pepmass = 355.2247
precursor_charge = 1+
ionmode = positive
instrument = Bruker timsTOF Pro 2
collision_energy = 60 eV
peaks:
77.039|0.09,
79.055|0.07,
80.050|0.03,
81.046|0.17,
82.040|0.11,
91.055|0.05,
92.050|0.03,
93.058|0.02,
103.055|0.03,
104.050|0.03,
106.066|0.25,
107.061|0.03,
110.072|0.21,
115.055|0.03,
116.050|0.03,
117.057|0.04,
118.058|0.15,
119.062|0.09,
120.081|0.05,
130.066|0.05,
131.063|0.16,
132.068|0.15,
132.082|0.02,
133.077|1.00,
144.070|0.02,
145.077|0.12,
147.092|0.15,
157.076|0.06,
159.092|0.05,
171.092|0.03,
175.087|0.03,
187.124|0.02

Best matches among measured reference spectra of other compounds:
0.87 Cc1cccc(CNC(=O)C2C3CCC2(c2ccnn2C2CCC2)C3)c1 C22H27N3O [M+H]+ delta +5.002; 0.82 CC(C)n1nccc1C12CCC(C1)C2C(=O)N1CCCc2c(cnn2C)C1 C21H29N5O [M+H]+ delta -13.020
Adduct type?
[M+H]+
Anyone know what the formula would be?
C19H26N6O
What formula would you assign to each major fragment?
147.092 C9H11N2+; 145.077 C9H9N2+; 133.077 C8H9N2+; 132.068 C8H8N2+; 131.063 C8H7N2+; 110.072 C5H8N3+; 106.066 C7H8N+; 81.046 C4H5N2+
Fragment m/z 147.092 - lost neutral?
C10H16N4O
Report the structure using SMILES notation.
CCn1ncc(CNC(=O)C2C3CCC2(c2ccnn2C2CCC2)C3)n1
